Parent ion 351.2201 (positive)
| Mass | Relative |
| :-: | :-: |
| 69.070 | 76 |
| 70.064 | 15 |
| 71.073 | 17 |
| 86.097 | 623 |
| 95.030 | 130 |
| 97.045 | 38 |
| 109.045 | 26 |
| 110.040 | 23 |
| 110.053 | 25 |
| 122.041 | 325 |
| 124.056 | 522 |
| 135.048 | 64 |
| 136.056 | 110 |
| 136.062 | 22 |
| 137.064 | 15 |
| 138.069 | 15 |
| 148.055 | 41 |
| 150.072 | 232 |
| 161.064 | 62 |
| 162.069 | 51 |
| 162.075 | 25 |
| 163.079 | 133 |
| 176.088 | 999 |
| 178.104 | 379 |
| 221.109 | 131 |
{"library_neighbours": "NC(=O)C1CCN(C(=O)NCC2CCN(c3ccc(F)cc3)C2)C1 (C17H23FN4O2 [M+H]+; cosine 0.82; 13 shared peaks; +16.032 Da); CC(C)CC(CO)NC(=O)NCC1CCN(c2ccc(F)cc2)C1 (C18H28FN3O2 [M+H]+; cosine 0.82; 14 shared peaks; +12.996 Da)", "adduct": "[M+H]+", "formula": "C18H27FN4O2", "smiles": "CC(C)(C)C(NC(=O)NCC1CCN(c2ccc(F)cc2)C1)C(N)=O", "instrument": "Bruker timsTOF Pro 2", "collision_energy": "60 eV", "ccs": "182.3"}
